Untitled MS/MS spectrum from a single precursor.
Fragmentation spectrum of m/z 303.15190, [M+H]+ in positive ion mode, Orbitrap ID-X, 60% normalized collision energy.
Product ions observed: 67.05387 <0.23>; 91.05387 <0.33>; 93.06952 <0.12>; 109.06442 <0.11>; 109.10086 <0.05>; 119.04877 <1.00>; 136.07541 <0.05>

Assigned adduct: [M+H]+. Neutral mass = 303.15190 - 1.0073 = 302.1446 Da.
17 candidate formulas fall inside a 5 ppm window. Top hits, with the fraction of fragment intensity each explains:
C14H20F2N2O3 +1.4 ppm, 100%
C9H18N8O4 -1.6 ppm, 100%
C17H22N2OS -2.2 ppm, 100%
Fragment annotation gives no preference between C17H22N2OS and C9H18N8O4; C17H22N2OS is the formula (-2.2 ppm, RDBE 8).
Taking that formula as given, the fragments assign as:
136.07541 C8H10NO+, loss of C9H13NS
119.04877 C8H7O+, loss of C9H16N2S
93.06952 C7H9+, loss of C10H14N2OS
91.05387 C7H7+, loss of C10H16N2OS
67.05387 C5H7+, loss of C12H16N2OS
The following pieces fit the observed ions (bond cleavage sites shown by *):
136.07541 *NC(=O)c1ccccc1C
119.04877 *C(=O)c1ccccc1C
91.05387 *c1ccccc1C
The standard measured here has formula C17H22N2OS and structure Cc1ccccc1C(=O)NC(=S)NCCC1=CCCCC1.
Isomeric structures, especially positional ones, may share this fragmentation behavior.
